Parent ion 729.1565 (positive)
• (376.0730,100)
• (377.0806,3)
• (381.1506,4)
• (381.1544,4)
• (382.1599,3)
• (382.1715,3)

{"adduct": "[2M+Na]+", "formula": "C18H15N3O3S", "instrument": "Bruker timsTOF Pro 2", "collision_energy": "20 eV"}
